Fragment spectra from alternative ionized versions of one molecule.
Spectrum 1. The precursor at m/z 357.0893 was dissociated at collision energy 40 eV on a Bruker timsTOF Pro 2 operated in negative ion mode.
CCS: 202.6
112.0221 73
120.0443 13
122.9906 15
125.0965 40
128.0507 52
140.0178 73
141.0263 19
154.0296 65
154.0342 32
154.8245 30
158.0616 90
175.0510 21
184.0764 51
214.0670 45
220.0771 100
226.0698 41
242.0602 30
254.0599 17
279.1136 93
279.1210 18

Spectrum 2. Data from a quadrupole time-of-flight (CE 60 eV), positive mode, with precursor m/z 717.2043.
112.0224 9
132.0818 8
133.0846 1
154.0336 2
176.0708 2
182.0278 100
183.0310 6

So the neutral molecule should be 358.0966 from 357.0893 as [M-H]-, 358.0985 from 717.2043 as [2M+H]+.
Candidate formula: C18H18N2O4S. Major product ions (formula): from the [2M+H]+ precursor, 182.0278 C8H8NO2S+; 132.0818 C9H10N+; 112.0224 C5H6NS+. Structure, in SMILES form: CC(=O)NCc1ccc(C(=O)N2Cc3ccccc3CC2C(=O)O)s1.
